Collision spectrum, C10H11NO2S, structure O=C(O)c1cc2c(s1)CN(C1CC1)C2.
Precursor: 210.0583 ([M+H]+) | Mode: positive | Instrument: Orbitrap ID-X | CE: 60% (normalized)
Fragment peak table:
[41.0384,16] <C3H5+>;[44.9792,71];[67.0540,12] <C5H7+>;[79.0539,100];[95.0489,39];[97.0105,21] <C5H5S+>;[121.0105,13] <C7H5S+>;[122.0183,13] <C7H6S+>;[123.0262,27];[127.0211,20] <C6H7OS+>;[134.0185,14] <C8H6S+>;[155.0161,21] <C7H7O2S+>
